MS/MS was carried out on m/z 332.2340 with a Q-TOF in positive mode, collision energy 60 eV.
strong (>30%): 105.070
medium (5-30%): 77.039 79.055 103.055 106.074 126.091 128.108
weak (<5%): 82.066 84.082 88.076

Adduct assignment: [M+H]+
Determine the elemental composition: C19H29N3O2
PRECURSOR_FORMULA: C19H30N3O2+
Loss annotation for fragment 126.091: C12H18N2O
Total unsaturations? 7
Annotated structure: CCC(NC(=O)N1CCC2OCCN(C)C2C1)c1ccc(C)cc1
